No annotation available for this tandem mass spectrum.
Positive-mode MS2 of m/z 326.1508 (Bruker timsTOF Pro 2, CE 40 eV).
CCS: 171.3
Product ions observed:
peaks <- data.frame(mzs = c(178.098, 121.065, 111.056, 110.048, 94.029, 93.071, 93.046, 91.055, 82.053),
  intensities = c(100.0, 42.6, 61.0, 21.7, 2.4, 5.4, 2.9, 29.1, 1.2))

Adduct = [M+H]+
Formula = C18H19N3O3
Smiles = COc1ccccc1CC(=O)Nc1ncccc1OCCCC#N
